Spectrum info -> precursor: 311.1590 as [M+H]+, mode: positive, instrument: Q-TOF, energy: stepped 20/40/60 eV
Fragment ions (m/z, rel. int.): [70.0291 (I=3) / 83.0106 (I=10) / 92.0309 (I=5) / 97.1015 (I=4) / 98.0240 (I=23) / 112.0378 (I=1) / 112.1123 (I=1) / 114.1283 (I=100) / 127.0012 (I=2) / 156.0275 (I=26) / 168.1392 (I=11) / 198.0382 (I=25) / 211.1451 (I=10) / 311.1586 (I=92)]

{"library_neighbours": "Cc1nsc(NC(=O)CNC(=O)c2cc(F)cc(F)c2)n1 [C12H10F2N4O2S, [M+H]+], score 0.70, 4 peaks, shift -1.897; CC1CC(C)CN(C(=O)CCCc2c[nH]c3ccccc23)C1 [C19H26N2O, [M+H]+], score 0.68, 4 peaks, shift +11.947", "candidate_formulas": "C16H23FN2OS (+0.7 ppm), C13H21F3N2O3 (+4.2 ppm), C16H20F2N2O2 (+7.9 ppm), C18H21F3O (-8.8 ppm); 30 CHNOPSFCl formulas within 10 ppm", "formula": "C13H21F3N2O3", "precursor_ion": "C13H22F3N2O3+", "fragments": "198.0382 C6H7F3NO3+; 168.1392 C10H18NO+; 156.0275 C4H5F3NO2+; 114.1283 C7H16N+; 98.0240 C4H4NO2+", "smiles": "CC1CCCC(C)N1C(=O)CCNC(=O)OCC(F)(F)F"}
